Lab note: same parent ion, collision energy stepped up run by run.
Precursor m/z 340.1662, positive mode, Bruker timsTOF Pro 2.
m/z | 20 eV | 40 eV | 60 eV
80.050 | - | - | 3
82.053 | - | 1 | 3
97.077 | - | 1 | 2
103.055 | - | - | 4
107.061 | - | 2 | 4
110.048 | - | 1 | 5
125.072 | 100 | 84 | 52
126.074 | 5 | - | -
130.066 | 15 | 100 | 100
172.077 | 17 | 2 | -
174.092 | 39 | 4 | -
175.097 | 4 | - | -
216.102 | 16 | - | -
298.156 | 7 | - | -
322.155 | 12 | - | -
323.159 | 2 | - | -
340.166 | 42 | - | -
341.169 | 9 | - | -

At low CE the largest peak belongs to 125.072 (C6H9N2O+); by high CE, 130.066 (C9H8N+) is largest.
Question: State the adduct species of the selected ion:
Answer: [M+H]+
Question: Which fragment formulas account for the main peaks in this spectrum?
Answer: 322.155 C19H20N3O2+, 216.102 C13H14NO2+, 174.092 C11H12NO+, 172.077 C11H10NO+, 130.066 C9H8N+, 125.072 C6H9N2O+
Question: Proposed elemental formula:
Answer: C19H21N3O3
Question: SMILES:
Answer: CC(=O)N1CC(CCC(=O)Nc2cccn(C)c2=O)c2ccccc21
